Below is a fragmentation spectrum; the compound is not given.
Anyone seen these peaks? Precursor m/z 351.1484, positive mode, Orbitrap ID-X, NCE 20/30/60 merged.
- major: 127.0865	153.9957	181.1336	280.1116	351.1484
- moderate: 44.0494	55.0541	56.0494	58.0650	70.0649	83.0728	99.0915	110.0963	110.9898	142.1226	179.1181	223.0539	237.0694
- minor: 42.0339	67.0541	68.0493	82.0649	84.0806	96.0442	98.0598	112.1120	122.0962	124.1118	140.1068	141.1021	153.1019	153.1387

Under [M+H]+, neutral M equals 351.1484 - 1.0073 = 350.1411 Da.
Of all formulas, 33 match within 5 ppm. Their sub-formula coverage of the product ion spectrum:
C16H22N4O3S -0.4 ppm, 100%
C11H23ClN8OS +2.0 ppm, 100%
C10H23N8O2PS +2.6 ppm, 100%
Tied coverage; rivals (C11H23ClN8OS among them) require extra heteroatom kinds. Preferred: C16H22N4O3S, -0.4 ppm, RDBE 8.
Fragment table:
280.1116 C13H18N3O2S+, loss of C3H5NO
181.1336 C10H17N2O+, loss of C6H6N2O2S
153.9957 C6H4NO2S+, loss of C10H19N3O
127.0865 C6H11N2O+, loss of C10H12N2O2S
99.0915 C5H11N2+, loss of C11H12N2O3S
Fragment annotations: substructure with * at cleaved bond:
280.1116 *CC(*)N1CCC(NC(=O)c2ccc(C(N)=O)s2)CC1
181.1336 *C1CCN(C2CCN(C)C2=O)CC1
153.9957 *C(=O)c1ccc(C(N)=O)s1
99.0915 *NC1CCN(*)CC1
Record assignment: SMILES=CN1CCC(N2CCC(NC(=O)c3ccc(C(N)=O)s3)CC2)C1=O; formula=C16H22N4O3S
